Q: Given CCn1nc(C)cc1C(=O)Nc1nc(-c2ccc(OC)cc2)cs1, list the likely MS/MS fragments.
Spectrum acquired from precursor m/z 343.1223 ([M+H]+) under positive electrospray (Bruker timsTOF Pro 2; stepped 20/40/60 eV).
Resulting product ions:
peak_mz	Relative	assignment
83.0610	13	C4H7N2+
109.0404	76	C5H5N2O+
111.0923	26	C6H11N2+
137.0718	42	C7H9N2O+
150.0143	11
190.0201	7	C9H6N2OS+
207.0595	10	C10H11N2OS+
218.0152	11	C10H6N2O2S+
233.0387	43	C11H9N2O2S+
343.1236	100	C17H19N4O2S+
Ion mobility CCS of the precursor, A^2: 188.1
